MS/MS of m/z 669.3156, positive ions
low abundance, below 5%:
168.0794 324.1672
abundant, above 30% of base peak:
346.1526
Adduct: [2M+Na]+
Neutral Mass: 323.1634
Formula: C19H21N3O2
Fragments: 346.1526 C19H21N3NaO2+
Smiles: CN1CC(C(=O)N(C)C(c2ccccc2)c2ccccn2)CC1=O
Instrument: Bruker timsTOF Pro 2
Collision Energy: 20/40/60 eV combined
Ccs: 258.0
